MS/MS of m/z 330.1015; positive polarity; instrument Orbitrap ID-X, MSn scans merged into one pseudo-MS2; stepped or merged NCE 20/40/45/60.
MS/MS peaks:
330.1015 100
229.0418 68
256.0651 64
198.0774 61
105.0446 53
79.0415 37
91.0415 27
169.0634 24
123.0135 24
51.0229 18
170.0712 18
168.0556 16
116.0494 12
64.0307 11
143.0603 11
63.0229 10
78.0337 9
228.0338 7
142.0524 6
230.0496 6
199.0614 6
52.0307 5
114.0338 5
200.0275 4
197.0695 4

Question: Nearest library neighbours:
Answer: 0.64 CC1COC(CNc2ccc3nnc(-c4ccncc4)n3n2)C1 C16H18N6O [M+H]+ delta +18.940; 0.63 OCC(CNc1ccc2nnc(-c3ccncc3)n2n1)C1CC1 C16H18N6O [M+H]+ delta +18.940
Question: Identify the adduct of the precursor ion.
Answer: [M+H]+
Question: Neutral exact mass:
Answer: 329.0946
Question: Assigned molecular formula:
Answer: C15H15N5O2S
Question: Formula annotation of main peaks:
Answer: 256.0651 C12H10N5S+, 198.0774 C10H8N5+, 79.0415 C5H5N+
Question: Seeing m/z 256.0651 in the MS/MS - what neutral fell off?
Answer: C3H6O2
Question: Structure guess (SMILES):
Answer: CCOC(=O)C(C)Sc1ccc2nnc(-c3cccnc3)n2n1
